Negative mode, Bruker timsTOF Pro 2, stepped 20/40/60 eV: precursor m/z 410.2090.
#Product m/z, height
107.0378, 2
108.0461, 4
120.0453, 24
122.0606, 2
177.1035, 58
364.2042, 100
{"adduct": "[M+HCOO]-", "neutral_mass": "365.2103", "precursor_ion": "C23H28N3O4-", "fragments": "364.2042 C22H26N3O2-, 177.1035 C10H13N2O-, 120.0453 C7H6NO-, 108.0461 C6H6NO-", "neutral_losses": "CH2O2 (formic acid from the adduct) to 364.2042", "formula": "C22H27N3O2", "rdbe": "11", "groups": "phenol; aniline nitrogen; urea; benzene ring; piperazine", "smiles": "O=C(NCC1CC(c2ccccc2)C1)N1CCN(c2cccc(O)c2)CC1"}
